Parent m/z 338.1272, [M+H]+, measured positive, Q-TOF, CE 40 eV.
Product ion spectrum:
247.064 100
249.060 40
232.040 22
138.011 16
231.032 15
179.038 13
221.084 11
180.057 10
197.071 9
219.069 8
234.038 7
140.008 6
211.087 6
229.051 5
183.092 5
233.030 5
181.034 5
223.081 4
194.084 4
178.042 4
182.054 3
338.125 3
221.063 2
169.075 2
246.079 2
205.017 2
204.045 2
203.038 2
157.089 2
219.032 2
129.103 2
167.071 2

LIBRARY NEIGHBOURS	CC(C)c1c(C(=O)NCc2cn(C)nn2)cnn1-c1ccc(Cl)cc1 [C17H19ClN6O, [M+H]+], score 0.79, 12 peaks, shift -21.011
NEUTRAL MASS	337.1193
FORMULA	C16H20ClN3O3
PRECURSOR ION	C16H21ClN3O3+
SMILES	CC(C)c1c(C(=O)NC(CO)CO)cnn1-c1ccccc1Cl
